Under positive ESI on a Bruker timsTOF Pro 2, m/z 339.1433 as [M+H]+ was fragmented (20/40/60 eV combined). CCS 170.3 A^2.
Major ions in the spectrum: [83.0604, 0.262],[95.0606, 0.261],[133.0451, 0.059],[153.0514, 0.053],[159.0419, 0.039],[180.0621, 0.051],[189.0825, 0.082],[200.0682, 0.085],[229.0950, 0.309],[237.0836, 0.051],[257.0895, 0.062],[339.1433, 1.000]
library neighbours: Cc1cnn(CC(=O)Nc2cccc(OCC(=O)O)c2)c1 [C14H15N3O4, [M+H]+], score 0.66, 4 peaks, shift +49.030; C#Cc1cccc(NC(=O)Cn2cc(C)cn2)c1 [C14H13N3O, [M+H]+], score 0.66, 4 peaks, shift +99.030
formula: C16H17F3N4O
smiles: Cn1cncc1CN1CCNC(=O)C1c1ccccc1C(F)(F)F
